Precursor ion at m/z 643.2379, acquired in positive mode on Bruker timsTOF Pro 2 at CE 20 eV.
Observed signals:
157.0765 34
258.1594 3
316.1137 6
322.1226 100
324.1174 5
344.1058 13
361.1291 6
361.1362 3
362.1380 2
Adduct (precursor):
[2M+H]+
Predicted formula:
C15H19N3O3S
Putative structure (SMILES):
CC(C(=O)N(C)C)S(=O)(=O)Cc1ccc(-n2cccn2)cc1
Exam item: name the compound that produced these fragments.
N,N-dimethyl-2-{[4-(1H-pyrazol-1-yl)phenyl]methanesulfonyl}propanamide
